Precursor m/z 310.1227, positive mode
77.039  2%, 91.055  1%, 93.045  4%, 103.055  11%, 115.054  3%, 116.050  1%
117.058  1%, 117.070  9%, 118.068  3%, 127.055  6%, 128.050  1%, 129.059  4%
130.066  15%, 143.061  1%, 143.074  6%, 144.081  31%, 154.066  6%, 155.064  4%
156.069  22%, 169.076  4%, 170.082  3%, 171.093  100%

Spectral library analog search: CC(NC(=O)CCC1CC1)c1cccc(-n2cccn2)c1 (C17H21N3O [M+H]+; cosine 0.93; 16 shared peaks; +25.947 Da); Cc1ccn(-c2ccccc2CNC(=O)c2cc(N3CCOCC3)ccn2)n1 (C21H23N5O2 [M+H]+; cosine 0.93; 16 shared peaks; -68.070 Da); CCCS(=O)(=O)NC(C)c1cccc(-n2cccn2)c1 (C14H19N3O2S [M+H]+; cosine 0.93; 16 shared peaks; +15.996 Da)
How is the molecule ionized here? [M+H]+
Formula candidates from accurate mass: C12H13F2N7O (+1.5 ppm), C8H18F3N3O6 (+2.1 ppm), C14H19N3O3S (+2.3 ppm), C9H17F2N7OS (-9.4 ppm); 36 CHNOPSFCl formulas within 10 ppm
Provide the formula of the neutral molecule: C14H19N3O3S
Identify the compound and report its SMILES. c1ccc(-n2cccn2)cc1C(C)NS(=O)(=O)CCOC
MS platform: Bruker timsTOF Pro 2
CE: 40 eV
CCS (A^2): 164.7
